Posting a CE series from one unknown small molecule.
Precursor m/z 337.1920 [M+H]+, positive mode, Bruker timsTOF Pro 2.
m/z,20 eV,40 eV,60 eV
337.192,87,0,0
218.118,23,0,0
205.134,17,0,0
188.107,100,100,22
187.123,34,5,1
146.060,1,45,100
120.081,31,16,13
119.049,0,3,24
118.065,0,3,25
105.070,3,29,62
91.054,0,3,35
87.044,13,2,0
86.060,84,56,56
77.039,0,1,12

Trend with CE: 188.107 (C12H14NO+) dominant early, 146.060 (C9H8NO+) dominant late.
Major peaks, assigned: 218.118 C13H16NO2+, 205.134 C12H17N2O+, 188.107 C12H14NO+, 187.123 C12H15N2+, 146.060 C9H8NO+, 120.081 C8H10N+, 119.049 C8H7O+, 118.065 C8H8N+. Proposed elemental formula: C21H24N2O2. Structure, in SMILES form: c1(CC(=O)NCCCC(=O)N2Cc3ccccc3C2)ccccc1C. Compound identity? N-[4-(2,3-dihydro-1H-isoindol-2-yl)-4-oxobutyl]-2-(2-methylphenyl)acetamide.
